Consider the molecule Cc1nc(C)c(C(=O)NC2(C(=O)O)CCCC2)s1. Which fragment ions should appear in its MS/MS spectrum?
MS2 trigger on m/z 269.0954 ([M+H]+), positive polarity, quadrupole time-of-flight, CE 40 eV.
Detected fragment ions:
strong (>30%): 84.0816 114.0381 140.0173 223.0911
medium (5-30%): 70.9959 73.0118 112.0224 157.0438
weak (<5%): 98.9905
